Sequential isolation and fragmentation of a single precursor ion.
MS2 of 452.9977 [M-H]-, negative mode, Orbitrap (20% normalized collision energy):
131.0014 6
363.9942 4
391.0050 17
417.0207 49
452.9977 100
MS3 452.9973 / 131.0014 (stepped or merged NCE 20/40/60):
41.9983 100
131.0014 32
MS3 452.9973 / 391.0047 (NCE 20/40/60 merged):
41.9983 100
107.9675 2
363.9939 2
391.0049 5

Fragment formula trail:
C18H14ClN2O6S2-, minus C14H10O5S2 gives C4H4ClN2O-
formula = C18H15ClN2O6S2
smiles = Cc1cc2c(cc1CC(=O)c1sccc1S(=O)(=O)Nc1onc(C)c1Cl)OCO2
name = Sitaxsentan
